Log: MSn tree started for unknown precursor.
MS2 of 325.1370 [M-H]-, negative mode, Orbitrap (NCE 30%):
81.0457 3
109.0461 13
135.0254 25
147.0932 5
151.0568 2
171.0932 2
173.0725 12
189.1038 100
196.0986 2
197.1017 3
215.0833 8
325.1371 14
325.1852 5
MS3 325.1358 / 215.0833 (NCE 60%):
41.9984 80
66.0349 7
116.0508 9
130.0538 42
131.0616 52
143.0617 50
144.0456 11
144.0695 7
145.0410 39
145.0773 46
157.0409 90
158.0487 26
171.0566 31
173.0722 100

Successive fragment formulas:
C19H18FN2O2-, minus C7H7F gives C12H11N2O2-
Question: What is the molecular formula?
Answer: C19H19FN2O2
Question: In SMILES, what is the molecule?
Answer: CC(=O)Nc1cccc2c1CCCN2C(=O)Cc1cccc(F)c1
